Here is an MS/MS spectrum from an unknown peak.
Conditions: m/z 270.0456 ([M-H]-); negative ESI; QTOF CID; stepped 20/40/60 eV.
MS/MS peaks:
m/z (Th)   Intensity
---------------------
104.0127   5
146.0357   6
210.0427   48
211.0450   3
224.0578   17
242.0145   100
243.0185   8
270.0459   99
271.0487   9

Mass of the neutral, [M-H]- basis: 270.0456 + 1.0073 = 271.0529 Da
31 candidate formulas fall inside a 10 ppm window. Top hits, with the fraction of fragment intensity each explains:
C12H9N5OS +0.4 ppm, 90%
C8H14FNO6S +1.1 ppm, 86%
C9H10FN5O2S -3.9 ppm, 83%
C9H7F2N5O3 +4.4 ppm, 83%
Anyone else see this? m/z 146.0357 fits C7H4N3O- from C12H9N5OS but nothing from C8H14FNO6S.
Fragment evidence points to C12H9N5OS; deviation +0.4 ppm, 11 rings plus double bonds.
The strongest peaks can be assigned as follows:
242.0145 C10H4N5OS-, loss of ethylene (C2H4)
224.0578 C11H6N5O-, loss of CH2S
210.0427 C10H4N5O-, loss of C2H4S
146.0357 C7H4N3O-, loss of C5H4N2S
104.0127 C6H2NO-, loss of C6H6N4S
Everything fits N#Cc1c(NC(=O)c2ccncc2)nc2n1CCS2, a C12H9N5OS molecule.
Some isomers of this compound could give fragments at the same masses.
